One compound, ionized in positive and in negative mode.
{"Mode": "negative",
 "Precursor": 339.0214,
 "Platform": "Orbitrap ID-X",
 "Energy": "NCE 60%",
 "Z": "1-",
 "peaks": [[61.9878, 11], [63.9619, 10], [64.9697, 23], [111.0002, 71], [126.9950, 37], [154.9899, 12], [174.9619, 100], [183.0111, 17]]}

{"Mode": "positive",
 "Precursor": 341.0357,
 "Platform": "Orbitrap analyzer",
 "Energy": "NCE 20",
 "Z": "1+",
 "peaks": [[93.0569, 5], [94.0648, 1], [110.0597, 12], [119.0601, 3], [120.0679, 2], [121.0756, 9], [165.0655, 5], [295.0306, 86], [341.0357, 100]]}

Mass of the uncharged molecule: 340.0287 from 339.0214 as [M-H]-; 340.0284 from 341.0357 as [M+H]+.
{"formula": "C14H13ClN2O4S", "fragments": "from the [M+H]+ precursor, 295.0306 C13H12ClN2O2S+, 165.0655 C8H9N2O2+, 121.0756 C7H9N2+, 93.0569 C6H7N+", "smiles": "O=C(O)CN(Cc1ccccn1)S(=O)(=O)c1cccc(Cl)c1"}
